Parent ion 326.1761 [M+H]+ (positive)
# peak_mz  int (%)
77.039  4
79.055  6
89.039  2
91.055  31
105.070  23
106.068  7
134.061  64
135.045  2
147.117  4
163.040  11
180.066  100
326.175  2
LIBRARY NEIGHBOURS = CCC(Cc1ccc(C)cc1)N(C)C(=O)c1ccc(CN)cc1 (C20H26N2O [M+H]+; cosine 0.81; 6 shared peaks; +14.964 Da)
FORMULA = C20H23NO3
PRECURSOR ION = C20H24NO3+
SMILES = c1cccc(CC(C)(C)NC(=O)c2cccc(CC(=O)O)c2)c1C
INSTRUMENT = Bruker timsTOF Pro 2
COLLISION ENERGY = stepped 20/40/60 eV
CCS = 178.4
